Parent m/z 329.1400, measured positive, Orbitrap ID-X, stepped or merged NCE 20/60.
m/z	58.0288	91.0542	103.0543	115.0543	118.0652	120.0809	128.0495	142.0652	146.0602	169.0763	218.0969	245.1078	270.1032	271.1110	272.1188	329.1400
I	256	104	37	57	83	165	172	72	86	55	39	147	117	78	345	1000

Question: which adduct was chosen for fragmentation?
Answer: [M+H]+
Question: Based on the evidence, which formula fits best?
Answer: C20H16N4O
Question: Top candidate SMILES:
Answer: c1(-c2cn3c(-c4ccc(C(=O)NC)cc4)cnc3cn2)ccccc1
Question: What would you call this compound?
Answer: AZ32
